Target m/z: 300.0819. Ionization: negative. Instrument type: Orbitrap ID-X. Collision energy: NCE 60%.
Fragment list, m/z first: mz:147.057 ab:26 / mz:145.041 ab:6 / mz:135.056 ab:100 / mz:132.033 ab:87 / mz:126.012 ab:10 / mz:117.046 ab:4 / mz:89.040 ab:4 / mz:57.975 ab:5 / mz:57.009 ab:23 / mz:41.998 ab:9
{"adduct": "[M-H]-", "fragments": "135.056 C7H7N2O-; 117.046 C7H5N2-; 89.040 C7H5-; 57.975 CNS-; 57.009 CHN2O-; 41.998 CNO-", "diagnostic_ions": "41.998 = cyanate", "formula": "C15H15N3O2S", "rdbe": "10", "name": "2-benzoyl-N-(2-methoxyphenyl)hydrazinecarbothioamide", "smiles": "COc1ccccc1NC(=S)NNC(=O)c1ccccc1"}
